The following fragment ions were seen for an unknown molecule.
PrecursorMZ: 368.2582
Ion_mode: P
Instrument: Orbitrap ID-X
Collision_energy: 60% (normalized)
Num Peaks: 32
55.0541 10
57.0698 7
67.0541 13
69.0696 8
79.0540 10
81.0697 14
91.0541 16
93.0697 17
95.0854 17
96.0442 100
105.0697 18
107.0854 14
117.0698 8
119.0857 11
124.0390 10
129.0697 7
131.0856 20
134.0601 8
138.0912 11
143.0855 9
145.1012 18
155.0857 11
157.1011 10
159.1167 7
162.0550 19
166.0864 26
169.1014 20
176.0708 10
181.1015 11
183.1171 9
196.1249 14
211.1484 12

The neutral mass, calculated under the [M+H-2H2O]+ assumption, is 368.2582 + 35.0139 = 403.2721 Da.
13 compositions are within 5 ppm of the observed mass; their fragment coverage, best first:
C24H37NO4 -0.5 ppm, 100%
C18H38N5O3P +2.0 ppm, 74%
C17H34FN7O3 +3.3 ppm, 74%
We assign C24H37NO4, which fits the MS/MS peaks best (-0.5 ppm; RDBE = 7).
Fragment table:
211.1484 C16H19+, loss of C8H15NO2
107.0854 C8H11+, loss of C16H23NO2
96.0442 C5H6NO+, loss of C19H28O
81.0697 C6H9+, loss of C18H25NO2
79.0540 C6H7+, loss of C18H27NO2
67.0541 C5H7+, loss of C19H27NO2
55.0541 C4H7+, loss of C20H27NO2
Here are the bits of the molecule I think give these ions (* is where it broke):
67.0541 *C=C(C)C(*)C
55.0541 *CC(C)C
It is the C24H37NO4 compound drawn as COC1CC(=O)C23C(=O)NC(CC(C)C)C2C(C)C(C)=CC3C=C(C)CCC1O.
Molecule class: Isoindoles and derivatives / Isoindolines
